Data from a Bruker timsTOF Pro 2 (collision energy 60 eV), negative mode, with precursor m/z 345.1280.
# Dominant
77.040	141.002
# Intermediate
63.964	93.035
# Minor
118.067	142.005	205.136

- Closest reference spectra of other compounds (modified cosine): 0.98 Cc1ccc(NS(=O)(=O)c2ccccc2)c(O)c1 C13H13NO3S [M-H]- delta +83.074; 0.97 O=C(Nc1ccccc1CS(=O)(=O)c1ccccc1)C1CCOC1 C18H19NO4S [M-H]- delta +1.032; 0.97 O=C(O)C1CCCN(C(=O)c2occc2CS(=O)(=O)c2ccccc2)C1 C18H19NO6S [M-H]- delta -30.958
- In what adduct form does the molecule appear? [M-H]-
- Exact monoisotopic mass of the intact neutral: 346.1351
- Based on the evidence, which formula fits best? C18H22N2O3S
- Enter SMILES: Cc1ccc(CN2CCOCC2)cc1NS(=O)(=O)c1ccccc1
